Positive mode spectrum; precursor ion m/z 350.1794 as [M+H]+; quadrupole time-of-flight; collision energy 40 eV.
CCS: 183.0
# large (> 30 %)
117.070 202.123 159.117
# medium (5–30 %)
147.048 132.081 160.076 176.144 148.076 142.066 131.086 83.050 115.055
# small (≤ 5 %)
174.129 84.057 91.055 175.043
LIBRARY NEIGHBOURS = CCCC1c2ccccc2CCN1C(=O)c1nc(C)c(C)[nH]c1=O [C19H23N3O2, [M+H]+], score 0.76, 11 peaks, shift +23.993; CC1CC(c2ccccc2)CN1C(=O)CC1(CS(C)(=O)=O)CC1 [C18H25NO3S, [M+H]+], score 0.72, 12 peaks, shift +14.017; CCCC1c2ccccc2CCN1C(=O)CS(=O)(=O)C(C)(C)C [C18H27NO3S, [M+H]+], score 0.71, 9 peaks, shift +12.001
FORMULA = C19H27NO3S
RDBE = 7
SMILES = CCCC1c2ccccc2CCN1C(=O)CC1(CS(C)(=O)=O)CC1
